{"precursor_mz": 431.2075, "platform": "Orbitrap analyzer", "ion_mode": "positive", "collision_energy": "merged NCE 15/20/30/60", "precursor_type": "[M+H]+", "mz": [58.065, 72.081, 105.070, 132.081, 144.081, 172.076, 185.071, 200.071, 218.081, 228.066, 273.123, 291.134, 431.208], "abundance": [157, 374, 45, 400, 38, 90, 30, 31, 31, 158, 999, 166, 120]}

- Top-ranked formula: C25H26N4O3
- Which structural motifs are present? lactam, ketone, tertiary amine, benzene ring, pyrazole
- Assigned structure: Cc1c(C(O)=C2C(=O)C(=O)N(CCN(C)C)C2c2ccccc2)cnn1-c1ccccc1
